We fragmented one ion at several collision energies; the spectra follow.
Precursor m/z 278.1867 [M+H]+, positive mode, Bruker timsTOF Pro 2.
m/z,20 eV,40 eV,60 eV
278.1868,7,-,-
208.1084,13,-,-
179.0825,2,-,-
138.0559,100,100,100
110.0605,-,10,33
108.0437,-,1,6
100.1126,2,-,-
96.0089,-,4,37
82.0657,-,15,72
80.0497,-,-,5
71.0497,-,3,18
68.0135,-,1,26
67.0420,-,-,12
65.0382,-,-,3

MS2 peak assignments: 208.1084 C10H14N3O2+; 138.0559 C7H8NO2+; 110.0605 C6H8NO+; 96.0089 C4H2NO2+; 82.0657 C5H8N+; 68.0135 C3H2NO+; 67.0420 C4H5N+
Neutral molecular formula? C15H23N3O2
Identify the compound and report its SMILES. CC(C)c1ocnc1C(=O)N(CCC#N)CC(C)(C)C
Putative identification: N-(2-cyanoethyl)-N-(2,2-dimethylpropyl)-5-(propan-2-yl)-1,3-oxazole-4-carboxamide
